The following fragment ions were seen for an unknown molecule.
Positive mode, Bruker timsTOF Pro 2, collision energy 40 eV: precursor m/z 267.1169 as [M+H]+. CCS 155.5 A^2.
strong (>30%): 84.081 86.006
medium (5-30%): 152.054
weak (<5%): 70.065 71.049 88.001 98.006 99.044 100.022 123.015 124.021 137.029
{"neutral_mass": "266.1089", "precursor_ion": "C13H19N2O2S+", "fragments": "152.054 C8H10NS+; 99.044 C5H7O2+; 98.006 C4H4NS+; 86.006 C3H4NS+; 84.081 C5H10N+; 71.049 C4H7O+; 70.065 C4H8N+", "diagnostic_ions": "84.081 = tetrahydropyridinium (piperidine type)", "formula": "C13H18N2O2S", "smiles": "O=C(C1CCOC1)N1CCCCC1c1nccs1"}
